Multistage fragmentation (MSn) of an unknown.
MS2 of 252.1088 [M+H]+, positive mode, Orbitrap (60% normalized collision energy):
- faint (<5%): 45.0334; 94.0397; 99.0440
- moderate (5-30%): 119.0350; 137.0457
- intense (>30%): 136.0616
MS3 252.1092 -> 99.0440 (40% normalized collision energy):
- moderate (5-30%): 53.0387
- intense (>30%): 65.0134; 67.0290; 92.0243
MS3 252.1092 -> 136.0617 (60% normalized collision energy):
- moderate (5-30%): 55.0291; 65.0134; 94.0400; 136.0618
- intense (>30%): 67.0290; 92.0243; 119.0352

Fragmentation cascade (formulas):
C10H14N5O3+ -(C5H7N5O)-> C5H7O2+
C10H14N5O3+ -(C5H8O3)-> C5H6N5+
FORMULA	C10H13N5O3
CLASS	Purine nucleosides / Purine 2-deoxyribonucleosides
NP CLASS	Carbohydrates; Nucleosides; Purine nucleos(t)ides
SMILES	Nc1ncnc2c1ncn2C1CC(O)C(CO)O1
NAME	2'-deoxyadenosine
